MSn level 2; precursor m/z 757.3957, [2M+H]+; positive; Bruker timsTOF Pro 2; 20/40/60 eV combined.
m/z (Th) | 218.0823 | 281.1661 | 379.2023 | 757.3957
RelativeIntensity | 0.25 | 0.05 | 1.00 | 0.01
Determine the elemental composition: C23H26N2O3
Give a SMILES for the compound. Cc1cc(C)c2c(c1)CCN(C(=O)c1cccc(NC(=O)C3CCCO3)c1)C2
